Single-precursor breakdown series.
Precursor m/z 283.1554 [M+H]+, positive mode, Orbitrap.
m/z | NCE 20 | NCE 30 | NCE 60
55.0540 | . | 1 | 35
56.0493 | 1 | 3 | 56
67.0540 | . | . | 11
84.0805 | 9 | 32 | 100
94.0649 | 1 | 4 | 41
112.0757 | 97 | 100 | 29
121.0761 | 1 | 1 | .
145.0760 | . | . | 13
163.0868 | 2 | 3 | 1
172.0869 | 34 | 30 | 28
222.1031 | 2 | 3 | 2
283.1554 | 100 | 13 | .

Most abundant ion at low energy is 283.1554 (C16H19N4O+); at high energy it is 84.0805 (C5H10N+).
Identify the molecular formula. C16H18N4O. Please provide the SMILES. O=C(Nc1cnc(-c2ccccc2)nc1)C1CCNCC1.
